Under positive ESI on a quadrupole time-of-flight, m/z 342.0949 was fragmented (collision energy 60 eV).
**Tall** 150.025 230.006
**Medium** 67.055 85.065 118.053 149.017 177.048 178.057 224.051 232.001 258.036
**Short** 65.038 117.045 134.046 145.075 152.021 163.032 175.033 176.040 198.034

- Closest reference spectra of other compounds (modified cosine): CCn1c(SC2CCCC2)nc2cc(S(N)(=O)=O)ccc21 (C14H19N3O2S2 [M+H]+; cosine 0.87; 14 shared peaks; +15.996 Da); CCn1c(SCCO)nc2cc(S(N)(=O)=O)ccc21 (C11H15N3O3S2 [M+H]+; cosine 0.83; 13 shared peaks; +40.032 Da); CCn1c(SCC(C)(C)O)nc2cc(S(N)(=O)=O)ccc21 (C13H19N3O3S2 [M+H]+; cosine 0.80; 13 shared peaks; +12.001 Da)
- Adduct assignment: [M+H]+
- Neutral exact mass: 341.0868
- Formula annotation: C14H19N3O3S2
- Annotated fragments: 258.036 C9H12N3O2S2+; 230.006 C7H8N3O2S2+; 178.057 C9H10N2S+
- What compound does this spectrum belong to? 1-ethyl-2-{[(oxolan-2-yl)methyl]sulfanyl}-1H-1,3-benzodiazole-5-sulfonamide
- Connectivity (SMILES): CCn1c(SCC2CCCO2)nc2cc(S(N)(=O)=O)ccc21
